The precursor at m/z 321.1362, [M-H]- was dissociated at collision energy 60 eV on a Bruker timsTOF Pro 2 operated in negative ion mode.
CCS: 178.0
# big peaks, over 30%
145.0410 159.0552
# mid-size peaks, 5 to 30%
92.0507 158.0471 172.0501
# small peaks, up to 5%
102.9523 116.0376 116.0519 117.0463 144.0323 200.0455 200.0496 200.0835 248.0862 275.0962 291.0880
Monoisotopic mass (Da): 322.1430
Any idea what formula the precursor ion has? C18H17N4O2-
For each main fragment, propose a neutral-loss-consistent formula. 291.0880 C16H11N4O2-; 172.0501 C9H6N3O-; 159.0552 C9H7N2O-; 158.0471 C9H6N2O-; 145.0410 C8H5N2O-; 117.0463 C7H5N2-; 116.0376 C7H4N2-; 92.0507 C6H6N-
m/z 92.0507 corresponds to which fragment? C6H6N-
From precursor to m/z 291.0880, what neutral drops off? C2H6
Suggest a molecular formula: C18H18N4O2
Rings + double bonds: 12
Functional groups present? amide, benzene ring, pyridine, pyrimidine
Structure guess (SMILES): CCN(Cc1nc2ccccc2c(=O)[nH]1)C(=O)c1ccnc(C)c1
